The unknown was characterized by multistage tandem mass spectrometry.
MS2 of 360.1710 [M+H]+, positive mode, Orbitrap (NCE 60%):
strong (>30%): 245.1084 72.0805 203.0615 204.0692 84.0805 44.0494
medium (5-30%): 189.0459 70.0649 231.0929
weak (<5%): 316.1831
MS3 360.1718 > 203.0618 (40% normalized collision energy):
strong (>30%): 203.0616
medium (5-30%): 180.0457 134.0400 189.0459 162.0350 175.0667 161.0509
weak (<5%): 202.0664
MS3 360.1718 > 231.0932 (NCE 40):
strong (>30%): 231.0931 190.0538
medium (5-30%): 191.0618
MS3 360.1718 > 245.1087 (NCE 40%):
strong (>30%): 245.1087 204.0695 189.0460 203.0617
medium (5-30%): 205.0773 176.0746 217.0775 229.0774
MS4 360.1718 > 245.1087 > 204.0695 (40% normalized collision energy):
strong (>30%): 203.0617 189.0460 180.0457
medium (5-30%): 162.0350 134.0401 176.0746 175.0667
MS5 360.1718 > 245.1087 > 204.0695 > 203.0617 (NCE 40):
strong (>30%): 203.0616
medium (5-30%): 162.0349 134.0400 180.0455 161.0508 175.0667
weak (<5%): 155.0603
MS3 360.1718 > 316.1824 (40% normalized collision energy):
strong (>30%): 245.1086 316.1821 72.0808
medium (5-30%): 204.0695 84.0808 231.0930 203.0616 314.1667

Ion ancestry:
C19H23FN3O3+ -(C8H15NO2)-> C11H8FN2O+
C19H23FN3O3+ -(C6H11NO2)-> C13H12FN2O+
C19H23FN3O3+ -(C5H9NO2)-> C14H14FN2O+ -(C3H5)-> C11H9FN2O+ -(H)-> C11H8FN2O+
C19H23FN3O3+ -(CO2)-> C18H23FN3O+
What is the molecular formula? C19H22FN3O3. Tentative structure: c1(C(=O)O)cn(C2CC2)c2cc(N3CCN(CC)CC3)c(F)cc2c1=O. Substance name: Enrofloxacin.
